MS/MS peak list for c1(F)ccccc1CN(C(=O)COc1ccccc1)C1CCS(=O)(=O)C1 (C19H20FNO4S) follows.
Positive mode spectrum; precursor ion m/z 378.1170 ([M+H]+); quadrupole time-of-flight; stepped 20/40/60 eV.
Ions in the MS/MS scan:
77.0406/23|83.0297/45|107.0498/40|109.0459/1000|136.0434/27|148.0433/89|215.0872/72|256.0805/103|282.0804/53|378.1172/53
Ion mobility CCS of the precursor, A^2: 184.6
